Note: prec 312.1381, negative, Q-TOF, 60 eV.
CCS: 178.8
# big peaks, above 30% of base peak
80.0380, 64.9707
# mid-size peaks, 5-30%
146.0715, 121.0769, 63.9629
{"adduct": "[M-H]-", "neutral_mass": "313.1460", "formula": "C14H23N3O3S", "fragments": "121.0769 C7H9N2-, 80.0380 C4H4N2-, 64.9707 HO2S-, 63.9629 O2S-", "groups": "sulfonamide, imidazole", "smiles": "O=S(=O)(CCC1CCCO1)NCC1CCc2nccn2C1"}
